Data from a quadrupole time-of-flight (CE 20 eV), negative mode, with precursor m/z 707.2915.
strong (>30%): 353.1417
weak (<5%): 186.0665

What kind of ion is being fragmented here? [2M-H]-
Formula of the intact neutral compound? C19H19FN4O2
Resolved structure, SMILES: Cc1cccc2[nH]c(CNC(=O)N3CCOc4cc(F)ccc4C3)nc12
